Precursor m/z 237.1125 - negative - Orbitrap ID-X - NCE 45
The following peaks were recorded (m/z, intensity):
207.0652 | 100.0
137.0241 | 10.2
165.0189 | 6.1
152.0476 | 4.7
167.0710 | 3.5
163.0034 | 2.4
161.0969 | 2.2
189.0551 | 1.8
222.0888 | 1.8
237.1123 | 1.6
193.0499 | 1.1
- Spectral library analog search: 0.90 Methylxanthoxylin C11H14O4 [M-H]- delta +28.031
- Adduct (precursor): [M-H]-
- exact_mass_neutral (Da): 238.1205
- What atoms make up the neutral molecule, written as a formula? C13H18O4
- m/z 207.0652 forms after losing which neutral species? C2H6
- Class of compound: Organic oxygen compounds > Organooxygen compounds > Carbonyl compounds
- Natural-product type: Polyketides; Phloroglucinols
- Elucidated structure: CCc1c(O)cc(OC)c(C(=O)CCC)c1O
- Chemical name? Deoxyphomalone
